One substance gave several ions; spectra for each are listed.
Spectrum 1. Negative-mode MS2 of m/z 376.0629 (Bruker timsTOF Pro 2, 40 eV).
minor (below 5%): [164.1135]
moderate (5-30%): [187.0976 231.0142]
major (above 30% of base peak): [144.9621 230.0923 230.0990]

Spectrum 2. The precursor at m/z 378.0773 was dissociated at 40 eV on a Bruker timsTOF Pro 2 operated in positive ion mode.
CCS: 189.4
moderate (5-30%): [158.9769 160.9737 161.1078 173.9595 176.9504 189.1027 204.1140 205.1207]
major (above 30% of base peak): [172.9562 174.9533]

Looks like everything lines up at 377.0702 from 376.0629 as [M-H]-; 377.0700 from 378.0773 as [M+H]+ neutral.
FORMULA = C18H17Cl2N3O2
FRAGMENTS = from the [M+H]+ precursor, 204.1140 C11H14N3O+, 189.1027 C11H13N2O+, 172.9562 C7H3Cl2O+, 161.1078 C10H13N2+
SMILES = C1CCCN1c1ccc(C(N)=O)cc1NC(=O)c1cc(Cl)ccc1Cl
